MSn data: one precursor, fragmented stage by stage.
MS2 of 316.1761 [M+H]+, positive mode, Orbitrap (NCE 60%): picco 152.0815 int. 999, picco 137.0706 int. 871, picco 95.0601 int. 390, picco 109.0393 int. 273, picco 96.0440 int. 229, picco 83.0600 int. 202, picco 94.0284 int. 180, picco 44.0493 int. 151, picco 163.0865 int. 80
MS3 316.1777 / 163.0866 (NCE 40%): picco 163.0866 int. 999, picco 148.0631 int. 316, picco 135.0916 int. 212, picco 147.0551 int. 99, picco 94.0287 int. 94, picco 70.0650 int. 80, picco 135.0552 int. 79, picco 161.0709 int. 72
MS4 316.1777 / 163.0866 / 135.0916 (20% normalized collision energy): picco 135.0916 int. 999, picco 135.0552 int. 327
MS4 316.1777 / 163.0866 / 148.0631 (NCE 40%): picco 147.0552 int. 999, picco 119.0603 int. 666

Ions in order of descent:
C16H22N5O2+, minus C7H11N3O gives C9H11N2O+, minus CO gives C8H11N2+
C16H22N5O2+, minus C7H11N3O gives C9H11N2O+, minus CH3 gives C8H8N2O+
Anyone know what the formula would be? C16H21N5O2
What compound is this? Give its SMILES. C(C)Oc1cccc(N2CCN(c3nccc(OC)n3)CC2)n1
